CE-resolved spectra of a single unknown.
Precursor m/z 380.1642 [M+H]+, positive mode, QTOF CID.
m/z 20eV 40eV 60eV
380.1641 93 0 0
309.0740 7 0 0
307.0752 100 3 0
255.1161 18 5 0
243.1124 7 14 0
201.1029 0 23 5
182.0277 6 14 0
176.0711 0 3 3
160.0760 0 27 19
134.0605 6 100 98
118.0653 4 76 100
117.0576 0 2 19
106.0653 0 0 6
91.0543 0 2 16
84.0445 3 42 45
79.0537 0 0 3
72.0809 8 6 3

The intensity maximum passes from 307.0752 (C14H15N2O4S+) at low energy to 118.0653 (C8H8N+) at high energy.
{"fragments": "307.0752 C14H15N2O4S+, 255.1161 C12H19N2O2S+, 243.1124 C14H15N2O2+, 201.1029 C12H13N2O+, 182.0277 C8H8NO2S+, 160.0760 C10H10NO+, 134.0605 C8H8NO+, 118.0653 C8H8N+", "formula": "C18H25N3O4S", "smiles": "CCN(CC)S(=O)(=O)c1ccc2c(c1)CCN2C(=O)CC1CCC(=O)N1"}
